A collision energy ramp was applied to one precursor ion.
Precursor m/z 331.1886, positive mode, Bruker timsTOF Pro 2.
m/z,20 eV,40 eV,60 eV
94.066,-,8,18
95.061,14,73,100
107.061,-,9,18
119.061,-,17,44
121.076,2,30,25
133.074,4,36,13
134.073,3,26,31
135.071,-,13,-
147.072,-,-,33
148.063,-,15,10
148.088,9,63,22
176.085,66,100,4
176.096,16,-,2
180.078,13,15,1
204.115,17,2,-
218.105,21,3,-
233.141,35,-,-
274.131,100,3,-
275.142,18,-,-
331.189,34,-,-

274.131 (C13H16N5O2+) dominates at low energy and 95.061 (C5H7N2+) at high energy.
ADDUCT: [M+H]+
FRAGMENTS: 274.131 C13H16N5O2+; 233.141 C12H17N4O+; 218.105 C10H12N5O+; 204.115 C11H14N3O+; 180.078 C8H10N3O2+; 148.088 C8H10N3+; 134.073 C7H8N3+; 121.076 C7H9N2+
FORMULA: C16H22N6O2
SMILES: CCc1nc(CNC2CC(=O)N(C3CC3)C2c2ccnn2C)no1
